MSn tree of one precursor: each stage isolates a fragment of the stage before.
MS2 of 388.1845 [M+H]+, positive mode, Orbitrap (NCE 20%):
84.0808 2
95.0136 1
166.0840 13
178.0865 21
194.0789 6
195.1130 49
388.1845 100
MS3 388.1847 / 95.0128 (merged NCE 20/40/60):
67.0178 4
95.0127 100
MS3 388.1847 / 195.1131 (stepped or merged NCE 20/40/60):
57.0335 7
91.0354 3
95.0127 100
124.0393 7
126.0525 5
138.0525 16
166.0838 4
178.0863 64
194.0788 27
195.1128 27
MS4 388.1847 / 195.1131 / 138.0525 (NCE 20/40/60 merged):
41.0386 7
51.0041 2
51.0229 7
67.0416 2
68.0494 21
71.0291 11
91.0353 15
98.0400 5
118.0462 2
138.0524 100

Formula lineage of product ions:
C18H25F3N3O3+, minus C13H22F3N3O gives C5H3O2+
C18H25F3N3O3+, minus C8H10F3NO gives C10H15N2O2+
{"formula": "C18H24F3N3O3", "smiles": "O=C(NC1CCN(C(=O)c2ccco2)CC1)C1CCCN(CC(F)(F)F)C1"}
